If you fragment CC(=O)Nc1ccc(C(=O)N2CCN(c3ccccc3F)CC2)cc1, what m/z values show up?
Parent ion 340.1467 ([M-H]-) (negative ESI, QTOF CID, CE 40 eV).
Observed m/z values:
92.051 5
133.053 9
159.093 4
179.099 7
298.137 100
299.135 12
340.149 69
Collision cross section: 191.9
